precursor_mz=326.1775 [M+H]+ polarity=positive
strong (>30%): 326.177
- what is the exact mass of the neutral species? 325.1703
- Predicted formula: C18H20FN5
- Which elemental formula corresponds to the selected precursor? C18H21FN5+
- Instrument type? Orbitrap ID-X
- CE: NCE 20%
